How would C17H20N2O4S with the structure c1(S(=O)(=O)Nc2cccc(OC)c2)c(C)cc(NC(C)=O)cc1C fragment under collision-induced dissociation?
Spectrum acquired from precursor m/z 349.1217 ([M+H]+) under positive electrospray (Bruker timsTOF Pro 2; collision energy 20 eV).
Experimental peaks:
high (over 30%): m/z 123.069 [C7H9NO+], 162.092 [C10H12NO+], 164.108 [C10H14NO+], 226.054 [C10H12NO3S+]
mid (5 to 30%): m/z 120.082 [C8H10N+], 136.077, 178.087, 180.103, 190.098, 243.149, 285.161
low (up to 5%): m/z 349.122 [C17H21N2O4S+]
Ion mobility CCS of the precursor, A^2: 181.3
